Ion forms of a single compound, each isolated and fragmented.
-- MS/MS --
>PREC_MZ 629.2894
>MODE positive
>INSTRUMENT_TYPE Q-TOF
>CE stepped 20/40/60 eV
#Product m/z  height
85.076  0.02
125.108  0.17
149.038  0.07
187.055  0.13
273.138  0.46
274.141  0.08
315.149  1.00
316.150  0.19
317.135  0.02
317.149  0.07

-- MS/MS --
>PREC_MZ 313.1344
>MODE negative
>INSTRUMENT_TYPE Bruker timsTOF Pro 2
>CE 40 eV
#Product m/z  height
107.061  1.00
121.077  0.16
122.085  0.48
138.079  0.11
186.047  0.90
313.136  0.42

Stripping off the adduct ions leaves 314.1411 from 629.2894 as [2M+H]+; 314.1417 from 313.1344 as [M-H]-.
FORMULA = C13H22N4O3S
FRAGMENTS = from the [M-H]- precursor, 186.047 C7H10N2O2S-; 122.085 C7H10N2-; 121.077 C7H9N2-; 107.061 C6H7N2-
SMILES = CC(=O)N1CCN(S(=O)(=O)c2cn[nH]c2C(C)(C)C)CC1
